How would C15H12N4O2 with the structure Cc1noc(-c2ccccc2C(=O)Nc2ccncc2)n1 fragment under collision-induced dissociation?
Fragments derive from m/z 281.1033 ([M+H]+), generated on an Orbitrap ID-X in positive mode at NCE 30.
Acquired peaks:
>30%:
187.051 [C10H7N2O2+]
5-30%:
96.044 130.029 [C8H4NO+]
<5%:
225.066 281.104 [C15H13N4O2+]
